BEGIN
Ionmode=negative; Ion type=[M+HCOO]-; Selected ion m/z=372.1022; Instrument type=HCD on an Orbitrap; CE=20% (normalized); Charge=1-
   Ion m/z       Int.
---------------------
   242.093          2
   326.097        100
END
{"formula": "C17H17N3O2S", "fragments": "326.097 C17H16N3O2S-", "class": "Organoheterocyclic compounds > Indoles and derivatives > Indolecarboxylic acids and derivatives", "smiles": "O=C(NCCCNC(=O)c1cccs1)c1cc2ccccc2[nH]1"}
